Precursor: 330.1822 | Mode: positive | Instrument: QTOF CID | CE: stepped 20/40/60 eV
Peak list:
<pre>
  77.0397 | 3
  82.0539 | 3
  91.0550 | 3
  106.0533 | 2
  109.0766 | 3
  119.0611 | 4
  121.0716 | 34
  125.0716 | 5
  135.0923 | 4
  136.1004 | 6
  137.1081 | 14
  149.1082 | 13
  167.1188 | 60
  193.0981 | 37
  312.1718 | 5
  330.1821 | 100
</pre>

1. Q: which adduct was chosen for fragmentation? [M+H]+
2. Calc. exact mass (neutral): 329.1739
3. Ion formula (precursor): C18H24N3O3+
4. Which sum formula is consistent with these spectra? C18H23N3O3
5. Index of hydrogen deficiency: 9
6. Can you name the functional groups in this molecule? amide, alcohol, benzene ring, imidazole
7. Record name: (2R,3R)-2-(1-ethyl-1H-imidazol-2-yl)-N-{[3-(hydroxymethyl)phenyl]methyl}oxolane-3-carboxamide
8. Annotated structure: CCn1ccnc1C1OCCC1C(=O)NCc1cccc(CO)c1
